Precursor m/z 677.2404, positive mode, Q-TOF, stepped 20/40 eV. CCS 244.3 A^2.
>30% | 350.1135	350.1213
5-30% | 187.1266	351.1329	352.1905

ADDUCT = [2M+Na]+
FORMULA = C19H18FNO3
